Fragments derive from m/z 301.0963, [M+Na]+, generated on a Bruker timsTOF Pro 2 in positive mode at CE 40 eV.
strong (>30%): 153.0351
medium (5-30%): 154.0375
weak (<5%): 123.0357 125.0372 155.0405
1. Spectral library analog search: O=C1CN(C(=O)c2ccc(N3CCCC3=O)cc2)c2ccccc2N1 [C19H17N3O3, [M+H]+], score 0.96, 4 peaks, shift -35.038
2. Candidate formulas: C14H15FN2O3 (+1.5 ppm), C11H19ClF4O (+3.7 ppm), C9H18N4O4S (+7.9 ppm), C7H18N8S2 (-9.0 ppm); 29 CHNOPSFCl formulas within 10 ppm
3. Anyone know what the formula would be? C14H15FN2O3
4. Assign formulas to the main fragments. 153.0351 C8H6FO2+
5. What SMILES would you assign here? COc1ccc(C(=O)N(C)Cc2cc(C)on2)c(F)c1
6. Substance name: 2-fluoro-4-methoxy-N-methyl-N-[(5-methyl-1,2-oxazol-3-yl)methyl]benzamide
